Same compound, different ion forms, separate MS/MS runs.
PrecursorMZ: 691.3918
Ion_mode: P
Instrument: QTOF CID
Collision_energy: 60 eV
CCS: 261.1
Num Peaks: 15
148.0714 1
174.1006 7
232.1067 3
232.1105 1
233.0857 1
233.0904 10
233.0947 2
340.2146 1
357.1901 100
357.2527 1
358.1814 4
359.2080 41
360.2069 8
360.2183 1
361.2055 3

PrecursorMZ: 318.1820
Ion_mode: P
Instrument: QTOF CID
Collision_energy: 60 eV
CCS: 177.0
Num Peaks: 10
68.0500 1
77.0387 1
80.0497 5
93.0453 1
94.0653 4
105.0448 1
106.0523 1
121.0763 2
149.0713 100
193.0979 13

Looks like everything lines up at 334.2013 from 691.3918 as [2M+Na]+, 334.2013 from 318.1820 as [M+H-NH3]+ neutral.
1. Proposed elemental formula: C17H26N4O3
2. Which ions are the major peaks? from the [2M+Na]+ precursor, 357.1901 C17H26N4NaO3+; 232.1067 C10H15N3NaO2+; 174.1006 C8H13N3Na+
3. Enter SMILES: CC1Cc2c(C(=O)N(C)C3(C(N)=O)CCCC3)nn(C)c2C(C)O1
4. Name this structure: rac-(5R,7S)-N-(1-carbamoylcyclopentyl)-N,1,5,7-tetramethyl-1H,4H,5H,7H-pyrano[3,4-c]pyrazole-3-carboxamide
